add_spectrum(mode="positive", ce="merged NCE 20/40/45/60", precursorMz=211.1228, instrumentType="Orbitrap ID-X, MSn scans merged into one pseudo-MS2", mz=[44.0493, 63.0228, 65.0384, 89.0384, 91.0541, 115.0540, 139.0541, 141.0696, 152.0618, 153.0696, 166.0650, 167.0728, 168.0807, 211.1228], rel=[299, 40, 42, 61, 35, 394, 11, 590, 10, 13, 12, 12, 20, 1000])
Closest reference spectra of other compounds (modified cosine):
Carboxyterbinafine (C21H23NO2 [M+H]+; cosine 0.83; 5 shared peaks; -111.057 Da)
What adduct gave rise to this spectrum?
[M+H]+
Neutral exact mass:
210.1157
Formula:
C14H14N2
Can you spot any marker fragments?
91.0541 = benzyl/tropylium
Compute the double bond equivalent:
9
List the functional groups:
benzene ring
Inferred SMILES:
c1ccc2c(CC3=NCCN3)cccc2c1
Chemical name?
naphazoline
